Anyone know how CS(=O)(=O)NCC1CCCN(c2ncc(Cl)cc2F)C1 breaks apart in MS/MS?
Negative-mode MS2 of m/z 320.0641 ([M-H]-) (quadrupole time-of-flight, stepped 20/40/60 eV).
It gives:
>30%	76.971; 222.080; 236.096; 320.065
5-30%	63.963; 78.985; 213.059; 300.057
Ion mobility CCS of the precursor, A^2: 176.5
